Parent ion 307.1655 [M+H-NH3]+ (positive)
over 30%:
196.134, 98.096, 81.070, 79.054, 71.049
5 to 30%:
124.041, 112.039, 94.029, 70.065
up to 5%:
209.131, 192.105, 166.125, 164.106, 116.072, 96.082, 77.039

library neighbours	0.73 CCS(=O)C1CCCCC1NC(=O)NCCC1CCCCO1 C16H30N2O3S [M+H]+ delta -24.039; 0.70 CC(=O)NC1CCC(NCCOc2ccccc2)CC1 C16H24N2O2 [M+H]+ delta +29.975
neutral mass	323.1845
candidate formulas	C16H25N3O4 (+0.8 ppm), C9H22F5N7 (-2.8 ppm), C9H22FN9O3 (+5.6 ppm); 24 CHNOPSFCl formulas within 10 ppm
formula	C16H25N3O4
precursor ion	C16H23N2O4+
fragments	124.041 C6H6NO2+, 112.039 C5H6NO2+, 98.096 C6H12N+, 94.029 C5H4NO+, 81.070 C6H9+, 79.054 C6H7+, 71.049 C4H7O+, 70.065 C4H8N+
rdbe	6
smiles	C1(CCNC(=O)C2CC2C(N)=O)(CNC(=O)C2CCCO2)CC1
name	rac-(1R,2S)-N1-[2-(1-{[(oxolan-2-yl)formamido]methyl}cyclopropyl)ethyl]cyclopropane-1,2-dicarboxamide
instrument	Bruker timsTOF Pro 2
collision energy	40 eV
ccs	174.8
